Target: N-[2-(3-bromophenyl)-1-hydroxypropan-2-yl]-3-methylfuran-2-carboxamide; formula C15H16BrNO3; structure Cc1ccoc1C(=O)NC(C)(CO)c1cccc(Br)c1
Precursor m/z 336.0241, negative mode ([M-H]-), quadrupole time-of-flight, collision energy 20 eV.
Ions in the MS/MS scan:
MZ=78.9199 | abundance=116 | ann=Br-; MZ=223.9718 | abundance=75 | ann=C9H7BrNO-; MZ=306.0131 | abundance=1000 | ann=C14H13BrNO2-
Ion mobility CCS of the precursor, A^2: 171.8
